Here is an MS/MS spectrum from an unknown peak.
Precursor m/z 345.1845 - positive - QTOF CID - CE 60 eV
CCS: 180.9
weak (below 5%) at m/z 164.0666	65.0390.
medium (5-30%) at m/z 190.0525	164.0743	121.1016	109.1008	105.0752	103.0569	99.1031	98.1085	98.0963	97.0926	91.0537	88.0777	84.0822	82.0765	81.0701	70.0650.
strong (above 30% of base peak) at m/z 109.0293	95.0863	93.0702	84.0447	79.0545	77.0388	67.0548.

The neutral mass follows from [M+H]+ as 345.1845 - 1.0073 = 344.1772 Da.
Accurate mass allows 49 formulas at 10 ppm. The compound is C16H28N2O4S (+0.7 ppm, 4 rings plus double bonds).
My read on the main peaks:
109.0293 C6H5O2+, loss of C10H24N2O2S
95.0863 C7H11+, loss of C9H18N2O4S
93.0702 C7H9+, loss of C9H20N2O4S
84.0447 C4H6NO+, loss of C12H23NO3S
79.0545 C6H7+, loss of C10H22N2O4S
77.0388 C6H5+, loss of C10H24N2O4S
67.0548 C5H7+, loss of C11H22N2O4S
This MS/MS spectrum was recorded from CC1CN(C(=O)NC2CCOC3(CCCC3)C2)CC(C)S1(=O)=O, which has the formula C16H28N2O4S.
